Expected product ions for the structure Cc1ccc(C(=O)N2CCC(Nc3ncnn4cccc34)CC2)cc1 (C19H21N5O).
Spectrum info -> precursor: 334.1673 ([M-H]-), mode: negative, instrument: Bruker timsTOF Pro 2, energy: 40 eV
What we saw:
91.031 = 28, 131.037 = 3, 132.057 = 56, 133.053 = 100, 134.061 = 11
146.072 = 12, 159.068 = 28, 187.099 = 40, 334.167 = 34
